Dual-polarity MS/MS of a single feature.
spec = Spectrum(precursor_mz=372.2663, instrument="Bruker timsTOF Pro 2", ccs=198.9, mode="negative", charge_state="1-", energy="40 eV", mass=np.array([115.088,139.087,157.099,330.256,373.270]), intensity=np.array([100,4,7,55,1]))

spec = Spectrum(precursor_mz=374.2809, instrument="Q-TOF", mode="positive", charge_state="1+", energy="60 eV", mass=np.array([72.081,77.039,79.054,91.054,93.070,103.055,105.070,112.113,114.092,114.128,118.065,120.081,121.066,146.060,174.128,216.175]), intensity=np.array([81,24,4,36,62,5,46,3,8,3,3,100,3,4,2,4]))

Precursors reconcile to 373.2736 from 372.2663 as [M-H]-, 373.2736 from 374.2809 as [M+H]+.
1. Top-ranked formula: C22H35N3O2
2. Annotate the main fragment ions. from the [M+H]+ precursor, 120.081 C8H10N+, 105.070 C8H9+, 93.070 C7H9+, 91.054 C7H7+, 72.081 C4H10N+
3. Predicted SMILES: CC(=O)NC(C(=O)NCc1ccccc1CN1CC(C)CC(C)C1)C(C)C
